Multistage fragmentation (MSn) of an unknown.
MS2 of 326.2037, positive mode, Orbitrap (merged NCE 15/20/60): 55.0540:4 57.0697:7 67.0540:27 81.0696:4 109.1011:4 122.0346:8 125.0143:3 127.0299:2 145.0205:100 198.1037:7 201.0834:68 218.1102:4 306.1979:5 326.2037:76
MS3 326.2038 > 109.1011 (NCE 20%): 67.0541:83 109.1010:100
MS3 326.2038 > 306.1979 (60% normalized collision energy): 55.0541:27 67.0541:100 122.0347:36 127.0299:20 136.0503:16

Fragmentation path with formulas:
C17H26F2N3O+ -(C9H13F2N3O)-> C8H13+
C17H26F2N3O+ -(FH)-> C17H25FN3O+
ADDUCT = [M+H-H2O]+
FORMULA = C17H27F2N3O2
SMILES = CC(C)Cn1ncc(C(=O)NCC2(O)CCCCCC2)c1C(F)F
